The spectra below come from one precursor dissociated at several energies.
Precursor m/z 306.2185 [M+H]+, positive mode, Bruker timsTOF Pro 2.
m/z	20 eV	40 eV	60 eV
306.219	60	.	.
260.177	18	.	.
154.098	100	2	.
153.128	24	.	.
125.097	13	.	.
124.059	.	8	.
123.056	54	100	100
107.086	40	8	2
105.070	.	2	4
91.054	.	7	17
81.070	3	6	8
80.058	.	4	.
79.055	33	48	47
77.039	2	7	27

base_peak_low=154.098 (C7H12N3O+); base_peak_high=123.056 (C6H7N2O+)
- What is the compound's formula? C17H27N3O2
- Structural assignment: c1(C)cc(C(=O)N(C)C2CC(OCC)C23CCCC3)nn1C
